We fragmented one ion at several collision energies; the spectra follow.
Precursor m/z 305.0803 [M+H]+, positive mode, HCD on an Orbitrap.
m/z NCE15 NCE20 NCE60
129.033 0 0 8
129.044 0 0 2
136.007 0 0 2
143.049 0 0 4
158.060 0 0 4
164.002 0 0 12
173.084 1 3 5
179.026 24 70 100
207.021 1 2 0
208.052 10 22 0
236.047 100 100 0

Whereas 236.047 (C12H11ClNO2+) is the most intense fragment under gentle conditions, 179.026 (C10H8ClO+) prevails under harsh ones.
fragments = 236.047 C12H11ClNO2+; 208.052 C11H11ClNO+; 179.026 C10H8ClO+; 164.002 C9H5ClO+
formula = C14H13ClN4O2
smiles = COc1ccc(-c2ccc(CNn3cnnc3)o2)cc1Cl
